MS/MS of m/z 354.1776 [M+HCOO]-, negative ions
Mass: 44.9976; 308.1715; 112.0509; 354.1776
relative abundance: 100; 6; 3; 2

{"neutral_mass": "309.1801", "candidate_formulas": "C9H24ClN9O (+0.5 ppm), C13H27NO7 (+2.1 ppm), C14H23N5O3 (-2.2 ppm), C14H26ClF2N3 (+3.4 ppm); 6 CHNOPSFCl formulas within 5 ppm", "formula": "C14H23N5O3", "precursor_ion": "C15H24N5O5-", "fragments": "308.1715 C14H22N5O3-", "smiles": "COCc1cn(C2CCN(C(=O)NC3CCOCC3)C2)nn1", "instrument": "Orbitrap ID-X", "collision_energy": "NCE 15"}
